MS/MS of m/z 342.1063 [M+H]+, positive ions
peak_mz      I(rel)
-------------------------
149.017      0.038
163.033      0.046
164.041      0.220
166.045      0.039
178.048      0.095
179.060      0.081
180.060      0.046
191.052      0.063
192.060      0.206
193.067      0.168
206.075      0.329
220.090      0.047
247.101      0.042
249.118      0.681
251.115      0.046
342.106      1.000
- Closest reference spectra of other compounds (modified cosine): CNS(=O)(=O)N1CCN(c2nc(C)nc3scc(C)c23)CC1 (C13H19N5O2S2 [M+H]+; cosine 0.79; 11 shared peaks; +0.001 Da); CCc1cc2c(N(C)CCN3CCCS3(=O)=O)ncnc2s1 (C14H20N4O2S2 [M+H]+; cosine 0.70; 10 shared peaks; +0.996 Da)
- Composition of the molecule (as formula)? C13H19N5O2S2
- Give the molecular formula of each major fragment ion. 249.118 C12H17N4S+; 220.090 C11H14N3S+; 206.075 C10H12N3S+; 192.060 C9H10N3S+; 164.041 C8H8N2S+
- Predicted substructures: sulfonamide; piperazine; thiophene; pyrimidine
- SMILES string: CCc1cc2c(N3CCN(S(=O)(=O)NC)CC3)ncnc2s1
- Which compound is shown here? 4-{6-ethylthieno[2,3-d]pyrimidin-4-yl}-N-methylpiperazine-1-sulfonamide
- MS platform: Bruker timsTOF Pro 2
- Energy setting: 20/40/60 eV combined
- CCS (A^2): 175.2
